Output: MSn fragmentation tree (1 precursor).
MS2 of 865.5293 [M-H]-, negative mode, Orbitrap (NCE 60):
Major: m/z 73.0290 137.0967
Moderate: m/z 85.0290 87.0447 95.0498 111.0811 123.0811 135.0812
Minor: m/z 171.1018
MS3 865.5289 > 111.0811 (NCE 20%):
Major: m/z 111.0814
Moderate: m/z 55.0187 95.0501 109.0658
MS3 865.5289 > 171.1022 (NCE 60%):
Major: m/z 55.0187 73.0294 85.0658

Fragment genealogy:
C47H77O14- -(C40H66O13)-> C7H11O-
C47H77O14- -(C38H62O11)-> C9H15O3-
FORMULA: C47H78O14
CLASS: Fatty Acyls / Fatty acids and conjugates
NP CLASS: Polyketides; Polyethers; Polyether ionophores
SMILES: C1(OC2CCC(OC)C(C)O2)CC(C2(C)CCC3(CC(O)C(C)C(C(C)C=C(C)C(=O)C(C)CC(C)C(=O)O)O3)O2)OC2(OC(C3OC(O)(CO)C(C)CC3C)CC2C)C1C
NAME: Dianemycin
MAIN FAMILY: Streptomycetaceae
